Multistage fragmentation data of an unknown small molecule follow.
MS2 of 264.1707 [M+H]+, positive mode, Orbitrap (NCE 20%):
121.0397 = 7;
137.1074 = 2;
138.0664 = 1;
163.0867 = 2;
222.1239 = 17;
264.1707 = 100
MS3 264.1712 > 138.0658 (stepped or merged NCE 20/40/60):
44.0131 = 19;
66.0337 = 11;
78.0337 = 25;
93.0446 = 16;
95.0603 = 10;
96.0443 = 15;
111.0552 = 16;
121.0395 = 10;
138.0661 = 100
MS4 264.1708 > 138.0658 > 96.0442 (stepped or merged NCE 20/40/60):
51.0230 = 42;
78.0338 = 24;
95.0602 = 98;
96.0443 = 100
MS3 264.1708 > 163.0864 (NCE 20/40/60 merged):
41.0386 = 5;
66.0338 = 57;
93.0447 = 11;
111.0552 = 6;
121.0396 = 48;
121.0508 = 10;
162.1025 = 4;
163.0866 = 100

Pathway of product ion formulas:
C14H22N3O2+ -(C8H14O)-> C6H8N3O+ -(CH2N2)-> C5H6NO+
C14H22N3O2+ -(C5H11NO)-> C9H11N2O+
Formula: C14H21N3O2
Name: N-(3-methyloxolan-3-yl)-6-[(propan-2-yl)amino]pyridine-3-carboxamide
Smiles: CC(C)Nc1ccc(C(=O)NC2(C)CCOC2)cn1
